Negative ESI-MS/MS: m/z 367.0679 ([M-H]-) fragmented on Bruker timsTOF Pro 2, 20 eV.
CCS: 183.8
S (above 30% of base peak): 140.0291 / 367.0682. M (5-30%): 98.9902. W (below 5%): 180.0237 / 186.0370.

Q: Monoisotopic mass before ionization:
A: 368.0755
Q: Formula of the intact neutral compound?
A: C15H14F2N4O3S
Q: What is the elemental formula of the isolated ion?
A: C15H13F2N4O3S-
Q: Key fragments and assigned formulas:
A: 180.0237 C7H6N3OS-; 140.0291 C5H6N3S-
Q: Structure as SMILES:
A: O=C(CSc1nncn1C1CC1)NC(=O)c1ccc(OC(F)F)cc1
